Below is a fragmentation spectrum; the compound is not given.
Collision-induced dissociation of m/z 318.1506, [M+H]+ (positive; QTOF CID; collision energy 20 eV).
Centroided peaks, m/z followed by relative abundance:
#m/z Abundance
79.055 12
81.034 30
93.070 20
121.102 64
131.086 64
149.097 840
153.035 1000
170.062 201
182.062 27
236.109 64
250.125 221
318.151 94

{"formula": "C18H20FNO3", "groups": "amide; methoxy; benzene ring; furan; aryl fluoride", "smiles": "COc1cccc(C(=O)N2CCCCCC2c2ccco2)c1F", "name": "1-(2-fluoro-3-methoxybenzoyl)-2-(furan-2-yl)azepane"}
